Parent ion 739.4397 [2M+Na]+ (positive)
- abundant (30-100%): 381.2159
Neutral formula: C21H30N2O3. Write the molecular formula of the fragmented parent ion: C42H60N4NaO6+. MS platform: Bruker timsTOF Pro 2. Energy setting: 40 eV. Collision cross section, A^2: 272.3.
